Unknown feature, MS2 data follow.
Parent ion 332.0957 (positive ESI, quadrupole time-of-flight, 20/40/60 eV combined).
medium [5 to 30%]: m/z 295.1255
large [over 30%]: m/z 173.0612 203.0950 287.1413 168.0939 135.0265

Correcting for [M+H]+, the parent compound comes out at 332.0957 - 1.0073 = 331.0884 Da.
Entry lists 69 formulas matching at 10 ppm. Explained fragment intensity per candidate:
C10H17N7O2S2 -0.3 ppm, 79%
C15H11F2N5O2 +1.0 ppm, 79%
C17H17NO4S +1.8 ppm, 79%
Equally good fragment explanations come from C17H17NO4S and C10H17N7O2S2. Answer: C17H17NO4S, with +1.8 ppm error and RDBE 10.
Identify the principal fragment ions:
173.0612 C11H9O2+, loss of C6H9NO2S
135.0265 C8H7S+, loss of C9H11NO4
Result: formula C17H17NO4S, SMILES CN1CCC(Sc2cccc(COC(=O)c3ccco3)c2)C1=O
